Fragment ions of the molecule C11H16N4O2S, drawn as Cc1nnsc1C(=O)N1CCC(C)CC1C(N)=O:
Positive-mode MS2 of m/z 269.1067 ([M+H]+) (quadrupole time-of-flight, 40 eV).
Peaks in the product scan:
S [>30%]: 98.0972 [C6H12N+] / 101.0175 [C3H5N2S+]. M [5-30%]: 141.1034 [C7H13N2O+]. W [<5%]: 96.0821 [C6H10N+] / 108.0817 [C7H10N+] / 125.1084 [C7H13N2+].
CCS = 158.6
